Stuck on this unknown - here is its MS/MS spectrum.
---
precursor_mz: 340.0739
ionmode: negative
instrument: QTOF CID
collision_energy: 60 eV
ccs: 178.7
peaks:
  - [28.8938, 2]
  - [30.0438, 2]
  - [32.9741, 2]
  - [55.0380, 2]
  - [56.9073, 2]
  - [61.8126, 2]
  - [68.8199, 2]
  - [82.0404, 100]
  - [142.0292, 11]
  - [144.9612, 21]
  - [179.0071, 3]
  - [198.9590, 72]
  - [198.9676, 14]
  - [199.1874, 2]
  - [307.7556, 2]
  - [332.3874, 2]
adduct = [M-H]-
fragments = 144.9612 C6H3Cl2-; 142.0292 C9H4NO-; 82.0404 C3H4N3-
formula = C14H17Cl2N5O
smiles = c1(Cl)cc(C(C)NC(=O)N(C)Cc2ncnn2C)ccc1Cl
